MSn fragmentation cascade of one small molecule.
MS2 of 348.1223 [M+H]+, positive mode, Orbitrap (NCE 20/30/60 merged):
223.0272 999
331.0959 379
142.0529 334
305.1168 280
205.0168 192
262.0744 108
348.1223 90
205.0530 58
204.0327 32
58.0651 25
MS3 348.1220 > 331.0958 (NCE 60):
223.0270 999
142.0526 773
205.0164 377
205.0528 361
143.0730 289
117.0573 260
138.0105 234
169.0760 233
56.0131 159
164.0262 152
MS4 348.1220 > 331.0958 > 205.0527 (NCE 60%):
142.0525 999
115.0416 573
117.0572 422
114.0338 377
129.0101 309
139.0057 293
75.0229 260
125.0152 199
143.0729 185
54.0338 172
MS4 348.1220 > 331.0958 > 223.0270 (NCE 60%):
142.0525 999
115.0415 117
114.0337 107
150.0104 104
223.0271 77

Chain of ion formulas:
C16H19ClN5O2+ -(H3N)-> C16H16ClN4O2+
1. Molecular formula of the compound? C16H18ClN5O2
2. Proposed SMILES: NC(=O)N1CCCN(C(=O)c2ccn(-c3ccc(Cl)cc3)n2)CC1
3. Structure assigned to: 4-[1-(4-chlorophenyl)-1H-pyrazole-3-carbonyl]-1,4-diazepane-1-carboxamide
